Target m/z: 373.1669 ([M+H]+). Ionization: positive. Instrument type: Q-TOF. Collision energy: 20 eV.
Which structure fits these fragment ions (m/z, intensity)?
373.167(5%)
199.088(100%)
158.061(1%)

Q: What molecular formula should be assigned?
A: C22H20N4O2
Q: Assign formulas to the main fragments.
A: 199.088 C12H11N2O+
Q: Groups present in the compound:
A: amide; benzene ring; pyrazole
Q: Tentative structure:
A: c1(-c2cnc(CNC(=O)c3cnn(-c4ccccc4C)c3C)o2)ccccc1
